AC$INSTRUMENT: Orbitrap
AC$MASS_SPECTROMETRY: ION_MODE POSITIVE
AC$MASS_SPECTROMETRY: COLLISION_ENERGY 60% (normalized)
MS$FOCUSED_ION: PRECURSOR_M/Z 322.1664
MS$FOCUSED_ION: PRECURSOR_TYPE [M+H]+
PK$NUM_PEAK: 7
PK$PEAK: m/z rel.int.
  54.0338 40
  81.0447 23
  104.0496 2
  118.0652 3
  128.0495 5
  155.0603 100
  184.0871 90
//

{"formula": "C18H19N5O", "smiles": "COC1(c2ccnn2C)CN(c2ccnc(-c3ccccc3)n2)C1"}
